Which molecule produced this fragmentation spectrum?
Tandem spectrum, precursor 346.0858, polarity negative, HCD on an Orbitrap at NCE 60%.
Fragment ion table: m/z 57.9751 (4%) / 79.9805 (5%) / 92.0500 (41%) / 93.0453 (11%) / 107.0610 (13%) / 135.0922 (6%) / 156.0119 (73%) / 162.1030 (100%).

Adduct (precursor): [M-H]-
What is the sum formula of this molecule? C16H17N3O4S
Which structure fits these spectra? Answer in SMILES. Cc1ncc2c(n1)CCC(NS(=O)(=O)c1cccc(C(=O)O)c1)C2
